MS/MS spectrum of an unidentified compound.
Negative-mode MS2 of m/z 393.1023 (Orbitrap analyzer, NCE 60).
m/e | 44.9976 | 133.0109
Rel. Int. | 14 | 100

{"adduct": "[M+HCOO]-", "formula": "C19H16N4OS", "smiles": "c1cccc2sc(C(=O)NCc3ccc(-c4cnn(C)c4)nc3)cc12"}
